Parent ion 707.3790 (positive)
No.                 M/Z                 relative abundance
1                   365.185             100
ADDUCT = [2M+Na]+
FORMULA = C20H26N2O3
RDBE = 9
INSTRUMENT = Bruker timsTOF Pro 2
COLLISION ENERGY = 20 eV
CCS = 253.8
